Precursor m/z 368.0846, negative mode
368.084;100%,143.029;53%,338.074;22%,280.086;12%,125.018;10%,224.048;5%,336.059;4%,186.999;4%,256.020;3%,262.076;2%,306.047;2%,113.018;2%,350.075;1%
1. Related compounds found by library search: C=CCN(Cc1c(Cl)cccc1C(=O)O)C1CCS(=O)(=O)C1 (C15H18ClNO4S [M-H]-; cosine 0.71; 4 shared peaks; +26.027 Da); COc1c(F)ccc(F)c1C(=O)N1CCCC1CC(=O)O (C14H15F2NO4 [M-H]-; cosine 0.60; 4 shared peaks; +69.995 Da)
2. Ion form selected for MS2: [M-H]-
3. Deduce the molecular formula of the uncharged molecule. C16H20ClN3O3S
4. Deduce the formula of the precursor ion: C16H19ClN3O3S-
5. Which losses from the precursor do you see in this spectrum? CH2O (formaldehyde) to 338.074
6. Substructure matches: amide; alcohol; methoxy; thioether; benzene ring; imidazole; aryl chloride
7. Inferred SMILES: COc1cc(Cl)c(C)cc1NC(=O)C(C)Sc1ncc(CO)n1C
8. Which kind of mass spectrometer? Bruker timsTOF Pro 2
9. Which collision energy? 20 eV
10. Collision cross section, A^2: 194.9
